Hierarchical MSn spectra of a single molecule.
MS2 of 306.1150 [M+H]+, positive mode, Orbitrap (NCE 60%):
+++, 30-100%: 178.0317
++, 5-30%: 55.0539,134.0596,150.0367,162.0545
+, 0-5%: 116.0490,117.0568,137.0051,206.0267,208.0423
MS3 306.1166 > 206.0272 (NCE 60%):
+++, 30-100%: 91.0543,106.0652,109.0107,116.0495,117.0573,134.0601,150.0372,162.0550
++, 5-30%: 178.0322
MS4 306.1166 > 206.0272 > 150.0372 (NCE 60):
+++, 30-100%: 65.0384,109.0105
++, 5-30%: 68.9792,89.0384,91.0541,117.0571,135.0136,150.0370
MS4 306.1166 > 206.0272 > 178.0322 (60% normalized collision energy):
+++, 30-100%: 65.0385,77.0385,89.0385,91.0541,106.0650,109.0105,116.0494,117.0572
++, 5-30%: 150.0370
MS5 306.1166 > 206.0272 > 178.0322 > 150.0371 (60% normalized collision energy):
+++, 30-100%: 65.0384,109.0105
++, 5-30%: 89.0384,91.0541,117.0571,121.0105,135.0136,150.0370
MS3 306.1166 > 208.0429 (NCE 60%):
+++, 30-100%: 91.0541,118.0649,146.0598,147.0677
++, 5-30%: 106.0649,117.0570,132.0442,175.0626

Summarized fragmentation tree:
C16H20NO3S+ -(C6H12O)-> C10H8NO2S+ -(C2O2)-> C8H8NS+
C16H20NO3S+ -(C6H12O)-> C10H8NO2S+ -(CO)-> C9H8NOS+ -(CO)-> C8H8NS+
C16H20NO3S+ -(C6H10O)-> C10H10NO2S+
Question: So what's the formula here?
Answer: C16H19NO3S
Question: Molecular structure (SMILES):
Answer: [O-][S+](c1c(O)c2ccccc2n(C)c1=O)C1CCCCC1
Question: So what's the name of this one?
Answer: 3-(cyclohexylsulfinyl)-4-hydroxy-1-methyl-2(1H)-quinolinone
